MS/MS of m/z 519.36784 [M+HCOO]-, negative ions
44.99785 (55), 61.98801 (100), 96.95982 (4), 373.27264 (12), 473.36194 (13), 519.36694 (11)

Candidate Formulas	C31H51FS (+0.2 ppm), C25H51ClN4O2 (-0.9 ppm), C30H50O4 (-2.7 ppm), C26H54N2OS2 (+4.0 ppm), C23H50N6O2S (-4.1 ppm); 13 CHNOPSFCl formulas within 5 ppm
Formula	C30H50O4
Class	Prenol lipids / Triterpenoids
Smiles	CC(C)(O)C=CCC(C)(O)C1C(O)CC2(C)C3CCC4C(C)(C)C(=O)CCC4(C)C3CCC12C
Instrument	Orbitrap ID-X
Collision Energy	NCE 20
